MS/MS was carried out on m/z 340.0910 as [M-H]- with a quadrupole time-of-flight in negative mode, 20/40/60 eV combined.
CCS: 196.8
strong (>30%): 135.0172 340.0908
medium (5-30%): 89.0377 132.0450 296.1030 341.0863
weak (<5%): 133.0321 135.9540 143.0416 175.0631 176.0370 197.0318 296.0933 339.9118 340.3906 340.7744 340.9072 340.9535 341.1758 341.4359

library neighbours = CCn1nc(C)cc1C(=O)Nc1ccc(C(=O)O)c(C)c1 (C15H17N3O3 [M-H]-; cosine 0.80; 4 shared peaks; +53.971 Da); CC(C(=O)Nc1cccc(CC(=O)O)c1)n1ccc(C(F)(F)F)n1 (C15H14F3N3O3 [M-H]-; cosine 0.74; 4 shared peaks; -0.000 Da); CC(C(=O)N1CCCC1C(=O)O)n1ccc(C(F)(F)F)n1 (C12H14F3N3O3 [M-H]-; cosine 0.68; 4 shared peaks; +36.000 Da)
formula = C15H14F3N3O3
precursor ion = C15H13F3N3O3-
groups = carboxylic acid, amide, benzene ring, pyrazole, trifluoromethyl
smiles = Cc1ccc(NC(=O)C(C)n2ccc(C(F)(F)F)n2)cc1C(=O)O
